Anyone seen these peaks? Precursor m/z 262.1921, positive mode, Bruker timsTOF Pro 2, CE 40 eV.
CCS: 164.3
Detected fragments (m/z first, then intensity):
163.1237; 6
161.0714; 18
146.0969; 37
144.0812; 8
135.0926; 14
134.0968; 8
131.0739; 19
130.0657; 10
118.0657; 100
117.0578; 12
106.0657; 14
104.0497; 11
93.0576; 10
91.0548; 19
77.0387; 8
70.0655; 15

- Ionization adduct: [M+H]+
- The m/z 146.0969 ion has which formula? C10H12N+
- Chemical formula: C15H23N3O
- SMILES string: CCC(C)NC(=O)N1CCC(Nc2ccccc2)C1
